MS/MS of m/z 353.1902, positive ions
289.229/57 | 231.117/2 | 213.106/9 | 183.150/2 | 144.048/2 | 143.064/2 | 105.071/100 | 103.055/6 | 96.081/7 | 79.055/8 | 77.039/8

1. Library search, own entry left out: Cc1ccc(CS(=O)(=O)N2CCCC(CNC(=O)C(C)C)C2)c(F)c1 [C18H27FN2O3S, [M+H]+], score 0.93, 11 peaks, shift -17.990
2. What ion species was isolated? [M+H]+
3. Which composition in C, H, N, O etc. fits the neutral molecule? C18H28N2O3S
4. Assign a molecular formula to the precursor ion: C18H29N2O3S+
5. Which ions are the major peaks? 213.106 C10H17N2OS+; 105.071 C8H9+; 103.055 C8H7+; 96.081 C6H10N+; 79.055 C6H7+; 77.039 C6H5+
6. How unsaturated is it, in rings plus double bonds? 6
7. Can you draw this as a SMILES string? Cc1cccc(CS(=O)(=O)N2CCCC(CNC(=O)C(C)C)C2)c1
8. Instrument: Bruker timsTOF Pro 2
9. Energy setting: 20/40/60 eV combined
10. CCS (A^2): 182.9
